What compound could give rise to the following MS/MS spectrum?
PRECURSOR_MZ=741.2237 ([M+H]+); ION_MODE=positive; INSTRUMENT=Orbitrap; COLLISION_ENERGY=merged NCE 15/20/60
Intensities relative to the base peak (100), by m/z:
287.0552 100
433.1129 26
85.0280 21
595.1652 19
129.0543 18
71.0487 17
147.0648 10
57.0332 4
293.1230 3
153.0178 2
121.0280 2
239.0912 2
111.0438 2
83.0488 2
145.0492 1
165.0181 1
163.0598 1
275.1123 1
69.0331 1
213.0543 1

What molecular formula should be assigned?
C33H40O19
Which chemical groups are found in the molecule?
phenol; alcohol; glycoside; benzene ring
SMILES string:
CC1OC(Oc2c(-c3ccc(O)cc3)oc3cc(OC4OC(C)C(O)C(O)C4OC4OC(CO)C(O)C(O)C4O)cc(O)c3c2=O)C(O)C(O)C1O
Which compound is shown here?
Grosvenorine
